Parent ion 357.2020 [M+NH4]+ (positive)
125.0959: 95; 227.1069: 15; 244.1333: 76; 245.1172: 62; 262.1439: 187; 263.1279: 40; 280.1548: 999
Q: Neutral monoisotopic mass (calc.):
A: 339.1682
Q: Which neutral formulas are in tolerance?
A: C17H25NO6 (0.0 ppm), C13H21F4N5O (-0.1 ppm), C14H26FNO7 (-3.4 ppm); 18 CHNOPSFCl formulas within 5 ppm
Q: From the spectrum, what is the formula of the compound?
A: C17H25NO6
Q: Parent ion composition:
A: C17H29N2O6+
Q: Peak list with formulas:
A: 280.1548 C15H22NO4+; 263.1279 C15H19O4+; 262.1439 C15H20NO3+; 245.1172 C15H17O3+; 244.1333 C15H18NO2+; 125.0959 C8H13O+
Q: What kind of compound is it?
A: Piperidinones
Q: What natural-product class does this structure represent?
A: Alkaloids / Lysine alkaloids / Piperidine alkaloids
Q: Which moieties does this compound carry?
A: ester, imide, ketone, alcohol
Q: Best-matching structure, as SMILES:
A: CC(=O)OC1(C)CC(C)C(=O)C(C(O)CC2CC(=O)NC(=O)C2)C1
Q: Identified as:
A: Acetoxycycloheximide
Q: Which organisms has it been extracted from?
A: Streptomyces pulveraceus
Q: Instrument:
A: Orbitrap ID-X
Q: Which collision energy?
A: NCE 15%
